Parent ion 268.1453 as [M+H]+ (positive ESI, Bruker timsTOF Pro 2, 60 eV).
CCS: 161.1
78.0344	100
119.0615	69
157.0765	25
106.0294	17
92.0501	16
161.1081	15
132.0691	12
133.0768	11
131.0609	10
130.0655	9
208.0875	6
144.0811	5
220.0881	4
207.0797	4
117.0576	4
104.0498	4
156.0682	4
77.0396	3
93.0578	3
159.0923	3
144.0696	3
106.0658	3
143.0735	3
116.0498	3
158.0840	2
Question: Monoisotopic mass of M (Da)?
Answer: 267.1372
Question: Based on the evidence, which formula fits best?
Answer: C16H17N3O
Question: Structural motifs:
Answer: amide, aniline nitrogen, benzene ring, pyridine, pyrrolidine
Question: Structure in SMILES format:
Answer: O=C(Nc1ccccc1N1CCCC1)c1cccnc1
